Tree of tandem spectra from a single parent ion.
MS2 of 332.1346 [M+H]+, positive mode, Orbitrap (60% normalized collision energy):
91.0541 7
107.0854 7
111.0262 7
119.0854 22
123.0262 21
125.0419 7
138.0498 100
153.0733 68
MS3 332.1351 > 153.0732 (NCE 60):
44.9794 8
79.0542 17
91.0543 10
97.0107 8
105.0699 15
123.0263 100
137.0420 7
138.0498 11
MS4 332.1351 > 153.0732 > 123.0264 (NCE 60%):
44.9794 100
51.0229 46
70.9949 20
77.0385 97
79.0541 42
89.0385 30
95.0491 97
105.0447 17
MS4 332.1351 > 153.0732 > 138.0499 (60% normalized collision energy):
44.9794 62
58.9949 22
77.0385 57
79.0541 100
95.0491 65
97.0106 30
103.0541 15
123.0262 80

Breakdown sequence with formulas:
C15H26NO3S2+ -(C6H13NO3S)-> C9H13S+ -(C2H6)-> C7H7S+
C15H26NO3S2+ -(C6H13NO3S)-> C9H13S+ -(CH3)-> C8H10S+
1. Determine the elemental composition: C15H25NO3S2
2. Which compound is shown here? 4-({[(5-tert-butylthiophen-2-yl)methyl]amino}methyl)-4-hydroxy-1lambda6-thiane-1,1-dione
3. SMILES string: CC(C)(C)c1ccc(CNCC2(O)CCS(=O)(=O)CC2)s1
